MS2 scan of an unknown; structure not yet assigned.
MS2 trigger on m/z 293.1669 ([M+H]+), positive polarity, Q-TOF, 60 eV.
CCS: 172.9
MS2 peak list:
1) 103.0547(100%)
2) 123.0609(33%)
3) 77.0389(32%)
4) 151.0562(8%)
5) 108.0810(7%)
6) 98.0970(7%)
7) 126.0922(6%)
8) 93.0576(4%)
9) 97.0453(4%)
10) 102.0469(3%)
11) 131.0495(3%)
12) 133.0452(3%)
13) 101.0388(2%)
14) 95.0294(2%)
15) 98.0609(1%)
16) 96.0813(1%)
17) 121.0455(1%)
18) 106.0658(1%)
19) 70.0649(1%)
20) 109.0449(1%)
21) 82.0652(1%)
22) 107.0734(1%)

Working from [M+H]+: M = 293.1669 - 1.0073 = 292.1596 Da.
Even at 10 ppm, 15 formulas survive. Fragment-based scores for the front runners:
C18H25ClO +0.8 ppm, 63%
C17H25O2P +1.4 ppm, 63%
C16H21FN2O2 +3.1 ppm, 100%
C16H24N2OS -4.5 ppm, 96%
C19H20N2O +7.1 ppm, 81%
m/z 121.0455 fits C8H6F+ from C16H21FN2O2 but has no sub-formula in C16H24N2OS.
Given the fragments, C16H21FN2O2 is the most plausible formula (+3.1 ppm; RDBE 7).
Main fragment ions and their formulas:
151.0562 C9H8FO+, loss of C7H14N2O
123.0609 C8H8F+, loss of C8H14N2O2
108.0810 C7H10N+, loss of C9H12FNO2
103.0547 C8H7+, loss of C8H15FN2O2
77.0389 C6H5+, loss of C10H17FN2O2; phenyl
These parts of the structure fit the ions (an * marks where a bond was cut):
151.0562 *C1CCOc2c(F)cccc21
Result: N-(8-fluoro-3,4-dihydro-2H-1-benzopyran-4-yl)-1-methylpiperidine-4-carboxamide | C16H21FN2O2 | CN1CCC(C(=O)NC2CCOc3c(F)cccc32)CC1
